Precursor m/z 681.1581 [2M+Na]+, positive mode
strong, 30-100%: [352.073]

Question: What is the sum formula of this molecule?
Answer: C16H15N3O3S
Question: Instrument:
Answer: Bruker timsTOF Pro 2
Question: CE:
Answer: stepped 20/40/60 eV
Question: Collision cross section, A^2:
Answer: 294.9
